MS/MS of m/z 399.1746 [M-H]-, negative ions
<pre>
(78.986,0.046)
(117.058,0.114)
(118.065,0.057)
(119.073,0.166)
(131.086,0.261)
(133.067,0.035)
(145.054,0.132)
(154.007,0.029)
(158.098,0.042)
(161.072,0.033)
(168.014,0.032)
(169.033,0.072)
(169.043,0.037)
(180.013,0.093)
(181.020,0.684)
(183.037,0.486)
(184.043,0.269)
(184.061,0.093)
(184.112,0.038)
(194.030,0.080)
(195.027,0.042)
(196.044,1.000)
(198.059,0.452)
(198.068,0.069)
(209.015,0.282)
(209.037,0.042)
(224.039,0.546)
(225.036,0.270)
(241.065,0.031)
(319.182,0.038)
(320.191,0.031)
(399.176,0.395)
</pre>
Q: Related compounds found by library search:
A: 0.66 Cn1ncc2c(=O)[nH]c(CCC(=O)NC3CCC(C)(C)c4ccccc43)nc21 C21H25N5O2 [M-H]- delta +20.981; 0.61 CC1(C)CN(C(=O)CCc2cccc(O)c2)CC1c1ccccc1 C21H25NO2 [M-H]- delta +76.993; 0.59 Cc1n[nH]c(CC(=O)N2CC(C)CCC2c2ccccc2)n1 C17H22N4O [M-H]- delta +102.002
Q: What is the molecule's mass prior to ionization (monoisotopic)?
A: 400.1821
Q: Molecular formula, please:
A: C22H28N2O3S
Q: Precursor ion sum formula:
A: C22H27N2O3S-
Q: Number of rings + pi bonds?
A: 10
Q: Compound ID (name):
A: 2-[(5-methanesulfonyl-2-methylphenyl)amino]-N-[1-(5,6,7,8-tetrahydronaphthalen-2-yl)ethyl]acetamide
Q: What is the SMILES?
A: Cc1ccc(S(C)(=O)=O)cc1NCC(=O)NC(C)c1ccc2c(c1)CCCC2
Q: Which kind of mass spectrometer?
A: Bruker timsTOF Pro 2
Q: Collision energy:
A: 40 eV
Q: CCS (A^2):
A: 209.5
